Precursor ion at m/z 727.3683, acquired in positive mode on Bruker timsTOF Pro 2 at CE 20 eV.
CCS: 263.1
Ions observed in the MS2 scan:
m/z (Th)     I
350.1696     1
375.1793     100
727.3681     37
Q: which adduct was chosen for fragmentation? [2M+Na]+
Molecular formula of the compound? C20H24N4O2
Key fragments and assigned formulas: 375.1793 C20H24N4NaO2+
